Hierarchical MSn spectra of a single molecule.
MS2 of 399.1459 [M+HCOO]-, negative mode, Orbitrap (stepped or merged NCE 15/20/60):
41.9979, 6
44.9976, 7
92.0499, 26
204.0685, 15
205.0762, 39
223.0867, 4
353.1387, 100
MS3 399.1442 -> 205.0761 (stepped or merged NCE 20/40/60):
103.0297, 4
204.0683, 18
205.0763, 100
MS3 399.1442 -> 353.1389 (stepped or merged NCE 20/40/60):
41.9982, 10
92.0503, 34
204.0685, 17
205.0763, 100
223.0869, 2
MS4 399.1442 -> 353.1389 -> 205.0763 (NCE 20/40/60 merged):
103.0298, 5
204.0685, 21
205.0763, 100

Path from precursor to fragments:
C23H19N4O3- -(C9H10N2O3)-> C14H9N2-
C23H19N4O3- -(CH2O2)-> C22H17N4O- -(C8H8N2O)-> C14H9N2-
{"formula": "C22H18N4O", "smiles": "O=C(NCCc1ccncc1)c1cc(-c2ccccn2)nc2ccccc12"}
